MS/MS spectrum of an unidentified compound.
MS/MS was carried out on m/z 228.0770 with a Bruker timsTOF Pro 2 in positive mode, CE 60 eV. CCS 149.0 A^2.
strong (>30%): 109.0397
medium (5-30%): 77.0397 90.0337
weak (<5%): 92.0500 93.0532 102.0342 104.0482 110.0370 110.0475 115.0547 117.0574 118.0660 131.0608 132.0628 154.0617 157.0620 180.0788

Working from [M+H-CH3OH]+: M = 228.0770 + 31.0189 = 259.0959 Da.
The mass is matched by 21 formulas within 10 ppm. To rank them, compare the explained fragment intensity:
C13H13N3O3 +1.0 ppm, 99%
C10H14FN3O4 -3.5 ppm, 99%
C7H14N7O2P +4.9 ppm, 98%
C11H18NO4P -5.4 ppm, 98%
Coverage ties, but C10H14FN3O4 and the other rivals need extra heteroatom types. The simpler C13H13N3O3 is right (+1.0 ppm; RDBE 9).
Explained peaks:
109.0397 C5H5N2O+, loss of C7H5NO
90.0337 C6H4N+, loss of C6H6N2O2
77.0397 C6H5+, loss of C6H5N3O2; phenyl
Substructure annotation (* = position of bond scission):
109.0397 *C(=O)c1cc(C)n[nH]1
90.0337 *Nc1cccc(*)c1
77.0397 *c1cccc(*)c1
What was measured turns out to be COC(=O)c1cccc(NC(=O)c2cc(C)n[nH]2)c1, i.e. C13H13N3O3.
